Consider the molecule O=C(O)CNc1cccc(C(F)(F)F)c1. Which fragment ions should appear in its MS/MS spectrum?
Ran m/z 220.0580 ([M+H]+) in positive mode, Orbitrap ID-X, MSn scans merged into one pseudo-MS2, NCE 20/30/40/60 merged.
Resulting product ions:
51.023: 2
77.038: 4
95.049: 3
104.049: 5
105.057: 4
113.040: 4
125.020: 3
127.035: 19
145.026: 35
154.046: 6
174.053: 100
